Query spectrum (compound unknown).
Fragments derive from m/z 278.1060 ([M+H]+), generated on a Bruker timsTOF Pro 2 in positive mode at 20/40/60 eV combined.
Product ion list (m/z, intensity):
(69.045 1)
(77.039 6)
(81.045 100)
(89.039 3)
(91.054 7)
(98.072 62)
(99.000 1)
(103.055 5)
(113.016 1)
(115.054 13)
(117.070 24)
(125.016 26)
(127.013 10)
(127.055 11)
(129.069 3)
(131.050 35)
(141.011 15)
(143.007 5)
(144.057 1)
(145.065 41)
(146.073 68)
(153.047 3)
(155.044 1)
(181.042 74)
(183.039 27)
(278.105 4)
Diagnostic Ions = 125.016 = chlorobenzyl; 91.054 = benzyl/tropylium; 77.039 = phenyl
Formula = C14H16ClN3O
Rdbe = 8
Smiles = c1ccc2c(c1Cl)OCCCC2NCc1ncc[nH]1
